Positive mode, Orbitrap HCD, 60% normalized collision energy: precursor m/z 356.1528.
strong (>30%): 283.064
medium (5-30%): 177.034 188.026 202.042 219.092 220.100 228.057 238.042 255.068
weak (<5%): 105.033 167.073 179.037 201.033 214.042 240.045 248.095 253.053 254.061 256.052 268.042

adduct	[M+H]+
candidate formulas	C20H22ClN3O (+1.1 ppm), C15H27F2NO2S2 (+1.1 ppm), C17H23ClFN3O2 (-2.1 ppm), C15H22ClF4N3 (+4.7 ppm); 30 CHNOPSFCl formulas within 5 ppm
formula	C20H22ClN3O
name	amodiaquine
smiles	CCN(CC)Cc1cc(Nc2ccnc3cc(Cl)ccc23)ccc1O
